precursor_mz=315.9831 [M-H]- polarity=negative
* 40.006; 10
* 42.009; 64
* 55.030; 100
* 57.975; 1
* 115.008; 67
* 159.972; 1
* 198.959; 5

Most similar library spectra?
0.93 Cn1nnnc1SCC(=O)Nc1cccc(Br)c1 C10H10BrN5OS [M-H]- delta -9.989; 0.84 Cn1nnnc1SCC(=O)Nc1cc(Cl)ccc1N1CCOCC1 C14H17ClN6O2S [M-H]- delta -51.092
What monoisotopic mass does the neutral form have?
316.9905
Which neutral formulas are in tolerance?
C10H9Cl2N5OS (-0.3 ppm), C8H11Cl2FN3O3P (+1.5 ppm), C13H10ClF2NS2 (-2.4 ppm), C13H2ClF2N5O (-3.8 ppm), C13H7ClF3NOS (+4.7 ppm); 35 CHNOPSFCl formulas within 5 ppm
What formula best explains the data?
C10H9Cl2N5OS
Which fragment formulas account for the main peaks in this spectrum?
115.008 C2H3N4S-
Enter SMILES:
Cn1nnnc1SCC(=O)Nc1ccc(Cl)cc1Cl
Instrument:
Orbitrap ID-X
CE:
NCE 60
